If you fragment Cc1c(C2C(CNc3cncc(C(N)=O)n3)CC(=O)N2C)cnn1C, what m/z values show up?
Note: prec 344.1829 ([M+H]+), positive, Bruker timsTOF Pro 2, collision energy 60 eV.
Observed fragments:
high, 30-100%: [135.093 [C8H11N2+], 147.093 [C9H11N2+]]
mid, 5-30%: [106.041 [C5H4N3+], 110.061 [C6H8NO+], 107.061 [C6H7N2+], 108.081, 109.077 [C6H9N2+], 94.066 [C6H8N+], 118.066 [C8H8N+], 133.077 [C8H9N2+], 132.069 [C8H8N2+], 120.082 [C8H10N+], 175.088 [C10H11N2O+], 106.066 [C7H8N+], 120.069 [C7H8N2+], 163.088 [C9H11N2O+]]
